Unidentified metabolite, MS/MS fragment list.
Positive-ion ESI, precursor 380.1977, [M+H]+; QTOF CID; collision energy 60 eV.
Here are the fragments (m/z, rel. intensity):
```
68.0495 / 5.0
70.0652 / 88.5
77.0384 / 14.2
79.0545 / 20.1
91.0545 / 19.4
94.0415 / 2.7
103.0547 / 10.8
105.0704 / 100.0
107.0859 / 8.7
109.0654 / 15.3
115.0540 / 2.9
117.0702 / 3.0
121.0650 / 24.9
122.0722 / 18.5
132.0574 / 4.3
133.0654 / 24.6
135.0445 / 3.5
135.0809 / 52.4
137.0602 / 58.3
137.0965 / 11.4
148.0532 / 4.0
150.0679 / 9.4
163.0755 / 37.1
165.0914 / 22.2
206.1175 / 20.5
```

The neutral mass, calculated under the [M+H]+ assumption, is 380.1977 - 1.0073 = 379.1904 Da.
58 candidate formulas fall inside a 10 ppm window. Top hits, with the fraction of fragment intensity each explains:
C15H25N9OS +0.4 ppm, 100%
C19H26FN3O4 -0.8 ppm, 100%
C22H25N3O3 +2.2 ppm, 100%
C12H23F2N9O3 +3.2 ppm, 100%
Fragment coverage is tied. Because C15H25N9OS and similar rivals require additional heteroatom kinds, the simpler C22H25N3O3 is chosen (+2.2 ppm; RDBE 12).
My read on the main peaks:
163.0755 C10H11O2+, loss of C12H15N3O
137.0602 C8H9O2+, loss of C14H17N3O
135.0809 C9H11O+, loss of C13H15N3O2
105.0704 C8H9+, loss of C14H17N3O3
70.0652 C4H8N+, loss of C18H18N2O3
Fragment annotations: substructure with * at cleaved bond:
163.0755 *CCOc1cc(OC)ccc1C*
105.0704 *c1ccc(C)c(C)c1
Best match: COc1ccc2c(c1)OCCN(C(C)c1nnc(-c3ccc(C)c(C)c3)o1)C2 [C22H25N3O3]
